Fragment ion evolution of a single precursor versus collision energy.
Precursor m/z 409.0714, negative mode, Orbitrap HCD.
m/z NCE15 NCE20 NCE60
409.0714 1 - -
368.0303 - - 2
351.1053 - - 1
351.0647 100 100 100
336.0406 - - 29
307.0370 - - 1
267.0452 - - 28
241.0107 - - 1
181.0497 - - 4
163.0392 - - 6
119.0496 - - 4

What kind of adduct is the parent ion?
[M-H]-
Formula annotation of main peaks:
351.0647 C18H11F4O3-
What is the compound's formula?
C20H14F4O5
Give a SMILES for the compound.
CCc1cc2c(=O)c(-c3ccc(F)cc3)c(C(F)(F)F)oc2cc1OCC(=O)O
